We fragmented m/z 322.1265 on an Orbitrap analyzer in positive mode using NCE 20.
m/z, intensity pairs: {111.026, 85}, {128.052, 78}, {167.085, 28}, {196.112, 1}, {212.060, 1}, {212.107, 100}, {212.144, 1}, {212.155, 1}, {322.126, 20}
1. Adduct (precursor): [M+H]+
2. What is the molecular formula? C20H19NOS
3. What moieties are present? amide, benzene ring, thiophene
4. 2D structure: O=C(Cc1ccc(-c2ccccc2)cc1)NCCc1cccs1
